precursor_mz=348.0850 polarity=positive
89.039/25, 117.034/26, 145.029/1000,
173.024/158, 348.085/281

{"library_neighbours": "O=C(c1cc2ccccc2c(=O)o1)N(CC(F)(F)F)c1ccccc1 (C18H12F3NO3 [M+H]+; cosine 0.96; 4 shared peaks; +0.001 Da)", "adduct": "[M+H]+", "neutral_mass": "347.0769", "candidate_formulas": "C11H19ClFNO8 (-1.7 ppm), C18H12F3NO3 (+2.3 ppm), C13H19ClN3O4P (-7.0 ppm), C13H10F5N5O (-8.1 ppm); 94 CHNOPSFCl formulas within 10 ppm", "formula": "C18H12F3NO3", "smiles": "O=C(c1cc2ccccc2c(=O)o1)N(CC(F)F)c1ccc(F)cc1", "name": "N-(2,2-difluoroethyl)-N-(4-fluorophenyl)-1-oxo-1H-isochromene-3-carboxamide", "instrument": "Bruker timsTOF Pro 2", "collision_energy": "20 eV", "ccs": "172.4"}
